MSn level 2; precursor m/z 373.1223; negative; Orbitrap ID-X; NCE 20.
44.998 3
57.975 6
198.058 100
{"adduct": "[M+HCOO]-", "formula": "C18H20N2O2S"}
